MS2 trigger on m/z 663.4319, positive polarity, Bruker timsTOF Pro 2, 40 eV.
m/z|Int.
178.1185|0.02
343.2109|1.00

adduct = [2M+Na]+
formula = C17H28N4O2
